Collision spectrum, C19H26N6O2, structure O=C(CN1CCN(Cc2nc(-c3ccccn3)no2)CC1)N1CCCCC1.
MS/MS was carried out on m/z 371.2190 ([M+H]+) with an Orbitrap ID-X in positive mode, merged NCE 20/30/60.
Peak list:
**Tall** 224.1758 [C12H22N3O+],111.0915 [C6H11N2+]
**Medium** 98.0837 [C5H10N2+],371.2188 [C19H27N6O2+],98.0961 [C6H12N+],139.0866 [C7H11N2O+],97.0759 [C5H9N2+],70.0649 [C4H8N+],258.1350 [C13H16N5O+],82.0649 [C5H8N+]
**Short** 84.0806 [C5H10N+],113.1072 [C6H13N2+],83.0602 [C4H7N2+],167.1180 [C9H15N2O+],86.0962 [C5H12N+],110.0600 [C6H8NO+]
